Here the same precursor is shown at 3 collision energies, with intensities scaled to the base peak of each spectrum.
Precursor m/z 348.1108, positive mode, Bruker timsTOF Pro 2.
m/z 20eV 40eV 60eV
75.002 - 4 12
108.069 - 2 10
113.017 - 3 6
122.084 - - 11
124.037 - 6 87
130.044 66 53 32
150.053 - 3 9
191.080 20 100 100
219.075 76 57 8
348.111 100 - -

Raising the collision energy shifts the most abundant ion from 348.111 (C13H17F3N5OS+) to 191.080 (C8H10F3N2+).
1. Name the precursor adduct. [M+H]+
2. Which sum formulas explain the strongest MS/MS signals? 219.075 C9H10F3N2O+; 191.080 C8H10F3N2+
3. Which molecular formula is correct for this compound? C13H16F3N5OS
4. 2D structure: CCc1nnc(NC(=O)Cc2c(C)nn(CC(F)(F)F)c2C)s1
